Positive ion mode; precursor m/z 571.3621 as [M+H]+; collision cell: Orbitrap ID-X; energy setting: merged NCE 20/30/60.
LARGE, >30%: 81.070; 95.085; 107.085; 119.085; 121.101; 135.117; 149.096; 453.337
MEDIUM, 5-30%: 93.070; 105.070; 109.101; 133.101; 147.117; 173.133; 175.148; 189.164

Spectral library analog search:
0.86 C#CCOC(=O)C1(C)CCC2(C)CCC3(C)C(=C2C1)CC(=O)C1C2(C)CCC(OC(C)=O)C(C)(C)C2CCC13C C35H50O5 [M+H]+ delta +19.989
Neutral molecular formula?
C34H50O7
